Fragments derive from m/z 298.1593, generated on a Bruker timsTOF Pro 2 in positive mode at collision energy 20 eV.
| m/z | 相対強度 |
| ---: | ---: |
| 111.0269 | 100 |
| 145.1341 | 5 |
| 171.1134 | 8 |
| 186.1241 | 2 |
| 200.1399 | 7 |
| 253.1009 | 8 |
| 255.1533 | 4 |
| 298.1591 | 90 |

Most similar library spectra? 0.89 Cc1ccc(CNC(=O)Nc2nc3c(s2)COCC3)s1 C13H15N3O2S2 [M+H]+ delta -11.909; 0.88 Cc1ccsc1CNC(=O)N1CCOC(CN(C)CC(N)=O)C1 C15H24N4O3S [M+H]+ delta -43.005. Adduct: [M+H]+. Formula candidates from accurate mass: C9H18F3N7O (-1.6 ppm), C13H28ClNO2S (-3.0 ppm), C14H23N3O2S (+3.1 ppm), C16H24ClNO2 (+8.3 ppm); 21 CHNOPSFCl formulas within 10 ppm. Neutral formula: C14H23N3O2S. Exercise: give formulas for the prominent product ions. 253.1009 C12H17N2O2S+; 171.1134 C8H15N2O2+; 111.0269 C6H7S+. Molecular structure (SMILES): Cc1csc(CNC(=O)N2CCOC(CN(C)C)C2)c1. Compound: 2-[(dimethylamino)methyl]-N-[(4-methylthiophen-2-yl)methyl]morpholine-4-carboxamide.
